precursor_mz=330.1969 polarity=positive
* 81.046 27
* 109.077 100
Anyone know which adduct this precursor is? [M+H]+. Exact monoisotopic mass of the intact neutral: 329.1885. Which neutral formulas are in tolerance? C22H23N3 (+1.3 ppm), C14H27N5O2S (+3.3 ppm), C21H28ClN (-4.3 ppm), C16H25F2N3O2 (-5.7 ppm), C17H29FNO2P (-7.2 ppm); 23 CHNOPSFCl formulas within 10 ppm. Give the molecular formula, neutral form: C14H27N5O2S. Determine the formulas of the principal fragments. 109.077 C6H9N2+; 81.046 C4H5N2+. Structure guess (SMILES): CCN(C)S(=O)(=O)N1CCCN(Cc2cnn(CC)c2)CC1. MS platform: Bruker timsTOF Pro 2. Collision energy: 40 eV.
